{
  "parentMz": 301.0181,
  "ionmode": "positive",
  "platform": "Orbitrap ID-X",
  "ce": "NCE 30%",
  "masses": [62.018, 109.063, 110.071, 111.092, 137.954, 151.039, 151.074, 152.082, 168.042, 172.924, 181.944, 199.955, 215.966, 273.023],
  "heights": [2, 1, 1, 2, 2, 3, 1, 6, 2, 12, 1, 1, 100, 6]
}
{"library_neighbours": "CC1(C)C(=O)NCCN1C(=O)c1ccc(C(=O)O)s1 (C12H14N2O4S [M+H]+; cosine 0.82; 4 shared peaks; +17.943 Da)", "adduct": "[M+H]+", "formula": "C11H13BrN2O3", "fragments": "273.023 C10H14BrN2O2+; 215.966 C7H7BrNO2+; 172.924 C5H2BrO2+", "rdbe": "6", "smiles": "CCC1C(=O)NCCN1C(=O)c1ccc(Br)o1"}
